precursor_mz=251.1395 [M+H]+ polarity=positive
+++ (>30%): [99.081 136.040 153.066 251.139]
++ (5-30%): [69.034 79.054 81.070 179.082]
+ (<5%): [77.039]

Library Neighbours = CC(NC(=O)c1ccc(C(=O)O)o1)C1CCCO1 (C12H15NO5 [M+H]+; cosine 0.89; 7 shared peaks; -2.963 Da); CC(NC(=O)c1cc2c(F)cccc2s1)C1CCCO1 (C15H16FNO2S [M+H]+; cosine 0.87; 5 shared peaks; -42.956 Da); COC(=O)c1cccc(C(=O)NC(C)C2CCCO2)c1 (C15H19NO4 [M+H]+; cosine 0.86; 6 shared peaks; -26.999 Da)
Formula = C13H18N2O3
Smiles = CC(NC(=O)c1cc(C2CC2)on1)C1CCCO1
Instrument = Bruker timsTOF Pro 2
Collision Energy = stepped 20/40/60 eV
Ccs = 157.3
